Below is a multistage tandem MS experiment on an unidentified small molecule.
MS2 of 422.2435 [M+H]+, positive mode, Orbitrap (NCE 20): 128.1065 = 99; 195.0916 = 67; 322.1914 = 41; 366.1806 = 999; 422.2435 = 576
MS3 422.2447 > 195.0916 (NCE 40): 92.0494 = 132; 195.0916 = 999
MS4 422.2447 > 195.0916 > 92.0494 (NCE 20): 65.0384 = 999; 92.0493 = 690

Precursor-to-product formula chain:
C25H32N3O3+ -(C12H21NO3)-> C13H11N2+ -(C7H5N)-> C6H6N+
Formula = C25H31N3O3
Smiles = O=C(OC(C)(C)C)N1CCC(C(CO)n2c(-c3ccccc3)nc3ccccc32)CC1
